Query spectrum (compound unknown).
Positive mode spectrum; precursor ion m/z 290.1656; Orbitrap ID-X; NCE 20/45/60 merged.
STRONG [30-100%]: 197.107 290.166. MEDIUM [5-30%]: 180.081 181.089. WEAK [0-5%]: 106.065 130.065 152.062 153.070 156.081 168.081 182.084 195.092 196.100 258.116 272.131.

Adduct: [M+H]+
Formula: C19H19N3
Smiles: Nc1ccc(C(c2ccc(N)cc2)c2ccc(N)cc2)cc1
